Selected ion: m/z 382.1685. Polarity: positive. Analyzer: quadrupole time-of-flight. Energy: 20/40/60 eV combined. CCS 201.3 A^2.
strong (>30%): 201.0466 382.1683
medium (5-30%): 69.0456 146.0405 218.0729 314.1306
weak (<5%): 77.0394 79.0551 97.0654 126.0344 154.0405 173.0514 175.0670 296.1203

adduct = [M+H]+
formula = C20H20FN5O2
smiles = O=C(NC1CC(Cn2ccnc2)CC1O)c1ccc(-c2cncnc2)cc1F
name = rac-2-fluoro-N-[(1R,2R)-2-hydroxy-4-[(1H-imidazol-1-yl)methyl]cyclopentyl]-4-(pyrimidin-5-yl)benzamide
